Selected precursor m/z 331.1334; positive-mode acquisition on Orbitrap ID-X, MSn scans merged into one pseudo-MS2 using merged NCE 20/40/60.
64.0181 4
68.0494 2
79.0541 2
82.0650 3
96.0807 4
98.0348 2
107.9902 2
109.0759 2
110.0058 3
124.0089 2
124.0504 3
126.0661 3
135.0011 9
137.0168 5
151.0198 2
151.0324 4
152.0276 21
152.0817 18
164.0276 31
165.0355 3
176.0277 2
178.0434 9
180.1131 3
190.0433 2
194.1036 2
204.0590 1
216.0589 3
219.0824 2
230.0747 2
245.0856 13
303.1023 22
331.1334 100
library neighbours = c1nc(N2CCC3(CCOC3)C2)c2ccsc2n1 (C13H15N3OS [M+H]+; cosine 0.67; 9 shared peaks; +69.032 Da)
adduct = [M+H]+
candidate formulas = C11H23FN2O6S (+0.1 ppm), C15H18N6OS (-0.5 ppm), C12H27O6PS (-1.4 ppm), C12H19FN6O2S (-3.9 ppm), C16H19N4O2P (+4.7 ppm); 32 CHNOPSFCl formulas within 5 ppm
formula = C15H18N6OS
neutral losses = C2H4 (ethylene) to 303.1023
groups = piperidine; thiophene; pyrimidine
smiles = C1(c2n[nH]c(=O)n2CC)CCN(c2ncnc3ccsc23)CC1
